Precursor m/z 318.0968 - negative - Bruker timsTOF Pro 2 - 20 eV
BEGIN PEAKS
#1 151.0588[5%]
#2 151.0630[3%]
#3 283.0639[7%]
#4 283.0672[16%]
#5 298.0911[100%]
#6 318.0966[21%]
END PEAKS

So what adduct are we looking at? [M-H]-. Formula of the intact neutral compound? C17H18FNO2S. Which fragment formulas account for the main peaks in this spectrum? 298.0911 C17H16NO2S-, 283.0672 C16H13NO2S-, 151.0588 C9H11S-. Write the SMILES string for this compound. C1CC(C)Cc2cc(C(=O)Nc3c(F)cccc3OC)sc21.
